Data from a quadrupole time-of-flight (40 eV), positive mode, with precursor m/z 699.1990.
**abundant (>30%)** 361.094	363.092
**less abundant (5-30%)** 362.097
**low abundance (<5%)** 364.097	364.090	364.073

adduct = [2M+Na]+
formula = C17H15ClN6
precursor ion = C34H30Cl2N12Na+
